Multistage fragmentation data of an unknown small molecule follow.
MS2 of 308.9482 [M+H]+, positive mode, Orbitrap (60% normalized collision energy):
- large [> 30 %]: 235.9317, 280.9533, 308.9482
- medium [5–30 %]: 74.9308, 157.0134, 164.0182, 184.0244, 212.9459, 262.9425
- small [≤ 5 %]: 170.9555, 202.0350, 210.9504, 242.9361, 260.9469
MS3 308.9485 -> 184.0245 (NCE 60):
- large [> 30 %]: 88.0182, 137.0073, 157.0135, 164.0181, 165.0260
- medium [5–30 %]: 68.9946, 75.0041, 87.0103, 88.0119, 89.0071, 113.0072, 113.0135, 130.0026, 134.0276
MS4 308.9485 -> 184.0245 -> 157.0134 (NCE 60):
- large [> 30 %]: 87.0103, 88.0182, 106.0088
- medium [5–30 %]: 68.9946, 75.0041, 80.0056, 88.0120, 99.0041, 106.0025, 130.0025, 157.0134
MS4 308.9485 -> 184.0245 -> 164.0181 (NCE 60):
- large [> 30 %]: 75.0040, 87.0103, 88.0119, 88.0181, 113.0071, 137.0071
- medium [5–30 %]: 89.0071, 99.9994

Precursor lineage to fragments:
C9H5BrF3N2O2+ -(CH2BrO2)-> C8H3F3N2+ -(CHN)-> C7H2F3N+
C9H5BrF3N2O2+ -(CH2BrO2)-> C8H3F3N2+ -(FH)-> C8H2F2N2+
{"formula": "C9H4BrF3N2O2", "smiles": "O=C(O)c1cn2cc(Br)cc(C(F)(F)F)c2n1"}
